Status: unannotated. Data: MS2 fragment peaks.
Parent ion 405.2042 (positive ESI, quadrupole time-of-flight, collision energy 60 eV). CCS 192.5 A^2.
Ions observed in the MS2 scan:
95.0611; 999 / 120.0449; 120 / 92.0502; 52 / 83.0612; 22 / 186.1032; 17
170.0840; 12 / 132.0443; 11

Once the [M+H]+ adduct is accounted for, M = 405.2042 - 1.0073 = 404.1969 Da.
Of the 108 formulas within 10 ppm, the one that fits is C22H24N6O2 (+2.1 ppm, RDBE 14).
Fragment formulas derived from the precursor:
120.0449 C7H6NO+, loss of C15H19N5O
95.0611 C5H7N2+, loss of C17H18N4O2
92.0502 C6H6N+, loss of C16H19N5O2
Note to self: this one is Cc1ccc(NC(=O)c2ccc(NCc3nccn3C)cc2)cc1N1CCNC1=O, C22H24N6O2.
